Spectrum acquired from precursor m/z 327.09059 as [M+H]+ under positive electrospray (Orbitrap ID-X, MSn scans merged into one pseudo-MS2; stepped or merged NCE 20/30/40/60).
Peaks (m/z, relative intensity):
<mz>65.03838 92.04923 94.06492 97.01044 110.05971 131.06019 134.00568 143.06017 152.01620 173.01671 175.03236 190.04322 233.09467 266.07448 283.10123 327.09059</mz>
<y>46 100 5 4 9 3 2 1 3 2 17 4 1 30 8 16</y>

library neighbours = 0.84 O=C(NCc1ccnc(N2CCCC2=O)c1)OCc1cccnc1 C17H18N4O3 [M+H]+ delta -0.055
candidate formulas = C15H16ClFN2O3 (-0.1 ppm), C16H14N4O2S (-1.3 ppm), C10H17Cl2FN6O (+2.5 ppm), C9H17F3O9 (+2.6 ppm), C9H11FN10OS (+3.4 ppm); 39 CHNOPSFCl formulas within 5 ppm
formula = C16H14N4O2S
fragments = 175.03236 C9H7N2S+, 110.05971 C6H8NO+, 92.04923 C6H6N+
smiles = O=C(NCc1nccnc1-c1cccs1)OCc1cccnc1
